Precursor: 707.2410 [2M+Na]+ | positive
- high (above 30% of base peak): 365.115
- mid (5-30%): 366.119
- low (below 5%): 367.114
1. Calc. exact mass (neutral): 342.1249
2. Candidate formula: C15H22N2O5S
3. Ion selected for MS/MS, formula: C30H44N4NaO10S2+
4. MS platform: Bruker timsTOF Pro 2
5. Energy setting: 40 eV
6. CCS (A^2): 251.4
